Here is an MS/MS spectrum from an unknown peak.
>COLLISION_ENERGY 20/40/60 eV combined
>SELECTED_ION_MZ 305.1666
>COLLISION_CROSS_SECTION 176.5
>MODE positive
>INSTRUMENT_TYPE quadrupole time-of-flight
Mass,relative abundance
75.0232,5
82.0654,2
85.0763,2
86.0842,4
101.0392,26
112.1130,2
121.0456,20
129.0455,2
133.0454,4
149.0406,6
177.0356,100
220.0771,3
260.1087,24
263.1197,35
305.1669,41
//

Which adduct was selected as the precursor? [M+H]+
Neutral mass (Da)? 304.1587
Formula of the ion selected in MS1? C17H22FN2O2+
Can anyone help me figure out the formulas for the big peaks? 263.1197 C14H16FN2O2+; 260.1087 C15H15FNO2+; 220.0771 C12H11FNO2+; 177.0356 C10H6FO2+; 149.0406 C9H6FO+; 133.0454 C9H6F+; 121.0456 C8H6F+; 86.0842 C4H10N2+
Suggest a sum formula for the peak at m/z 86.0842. C4H10N2+
Which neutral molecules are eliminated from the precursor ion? C2H7N (dimethylamine or ethylamine) to 260.1087
Neutral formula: C17H21FN2O2
Sum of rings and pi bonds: 8
Notes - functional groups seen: amide, tertiary amine, benzene ring, pyrrolidine, furan, aryl fluoride
Annotated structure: Cc1c(C(=O)N2CC(C)C(N(C)C)C2)oc2c(F)cccc12
